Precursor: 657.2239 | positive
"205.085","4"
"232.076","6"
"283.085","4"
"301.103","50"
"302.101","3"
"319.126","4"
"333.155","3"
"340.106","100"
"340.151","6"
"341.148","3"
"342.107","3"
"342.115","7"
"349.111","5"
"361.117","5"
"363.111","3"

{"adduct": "[2M+Na]+", "neutral_mass": "317.1176", "formula": "C16H16FN3O3", "fragments": "283.085 C14H13FN2NaO2+", "smiles": "CC(=O)NC(C)C(=O)Nc1ccc(Oc2ccc(F)cc2)cn1", "instrument": "Bruker timsTOF Pro 2", "collision_energy": "20/40/60 eV combined", "ccs": "244.6"}
